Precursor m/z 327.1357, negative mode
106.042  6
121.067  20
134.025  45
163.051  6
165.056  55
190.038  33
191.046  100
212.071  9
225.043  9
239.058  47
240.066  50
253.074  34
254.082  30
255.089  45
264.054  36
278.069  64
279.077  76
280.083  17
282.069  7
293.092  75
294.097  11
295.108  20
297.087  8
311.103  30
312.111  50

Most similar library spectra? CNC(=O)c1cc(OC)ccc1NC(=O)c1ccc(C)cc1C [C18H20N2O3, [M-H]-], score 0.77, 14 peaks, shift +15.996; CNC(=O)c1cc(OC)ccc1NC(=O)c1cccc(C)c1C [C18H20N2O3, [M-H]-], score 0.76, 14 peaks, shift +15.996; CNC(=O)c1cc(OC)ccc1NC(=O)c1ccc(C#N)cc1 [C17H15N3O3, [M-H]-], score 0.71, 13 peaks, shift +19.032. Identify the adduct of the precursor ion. [M-H]-. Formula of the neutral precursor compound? C18H20N2O4. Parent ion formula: C18H19N2O4-. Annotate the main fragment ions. 312.111 C17H16N2O4-; 293.092 C17H13N2O3-; 279.077 C16H11N2O3-; 278.069 C16H10N2O3-; 191.046 C9H7N2O3-. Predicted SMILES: c1(C(=O)Nc2ccc(OC)cc2C(=O)NC)ccc(C)c(OC)c1. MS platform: Bruker timsTOF Pro 2. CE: 40 eV. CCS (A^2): 184.1.
